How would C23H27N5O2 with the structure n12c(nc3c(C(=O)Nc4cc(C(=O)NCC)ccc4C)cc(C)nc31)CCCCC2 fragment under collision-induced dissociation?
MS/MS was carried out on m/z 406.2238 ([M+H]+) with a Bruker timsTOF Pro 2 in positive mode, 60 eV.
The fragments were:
Intense, 30-100% at m/z 200.1187 [C12H14N3+].
Moderate, 5-30% at m/z 262.1219; 172.0875 [C10H10N3+]; 228.1149 [C13H14N3O+]; 317.1771 [C20H21N4+]; 145.0658 [C10H9O+]; 185.0950; 158.0729 [C9H8N3+]; 133.0758 [C8H9N2+]; 146.0726 [C8H8N3+].
Faint, 0-5% at m/z 144.0573 [C8H6N3+].
Collision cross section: 206.1
